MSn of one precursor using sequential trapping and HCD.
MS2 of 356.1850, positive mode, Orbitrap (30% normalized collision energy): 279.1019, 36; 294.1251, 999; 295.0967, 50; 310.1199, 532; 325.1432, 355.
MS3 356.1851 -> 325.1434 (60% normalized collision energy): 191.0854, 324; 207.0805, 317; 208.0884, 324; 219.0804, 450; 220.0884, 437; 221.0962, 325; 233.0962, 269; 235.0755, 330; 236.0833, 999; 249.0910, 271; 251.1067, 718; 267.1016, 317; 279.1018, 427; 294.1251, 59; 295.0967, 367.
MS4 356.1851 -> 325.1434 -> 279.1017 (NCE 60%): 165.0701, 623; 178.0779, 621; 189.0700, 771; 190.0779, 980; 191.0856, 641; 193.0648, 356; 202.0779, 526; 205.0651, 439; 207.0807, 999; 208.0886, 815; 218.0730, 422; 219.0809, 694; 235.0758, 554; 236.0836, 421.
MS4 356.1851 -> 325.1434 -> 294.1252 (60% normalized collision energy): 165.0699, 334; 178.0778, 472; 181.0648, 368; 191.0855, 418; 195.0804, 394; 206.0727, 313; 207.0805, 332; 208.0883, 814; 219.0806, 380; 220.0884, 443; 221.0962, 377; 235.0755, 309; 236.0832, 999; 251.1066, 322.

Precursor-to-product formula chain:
C21H26NO4+ -(CH5N)-> C20H21O4+ -(C2H6O)-> C18H15O3+
C21H26NO4+ -(CH5N)-> C20H21O4+ -(CH3O)-> C19H18O3+
{"adduct": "[M+H]+", "formula": "C21H25NO4", "smiles": "COc1cc2c(cc1OC)-c1c(OC)c(OC)cc3c1C(C2)N(C)CC3", "name": "Glaucine"}
